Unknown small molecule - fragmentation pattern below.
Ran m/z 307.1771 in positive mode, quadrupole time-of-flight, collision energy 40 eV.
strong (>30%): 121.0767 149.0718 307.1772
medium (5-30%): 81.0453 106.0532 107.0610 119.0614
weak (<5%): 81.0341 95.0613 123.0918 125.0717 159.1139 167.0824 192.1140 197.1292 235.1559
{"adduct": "[M+H]+", "fragments": "149.0718 C8H9N2O+; 121.0767 C7H9N2+; 119.0614 C7H7N2+", "formula": "C15H22N4O3", "groups": "amide, methoxy, piperazine, imidazole", "smiles": "c1cn2c(n1)CCCC2C(=O)N1CCN(C(=O)COC)CC1"}
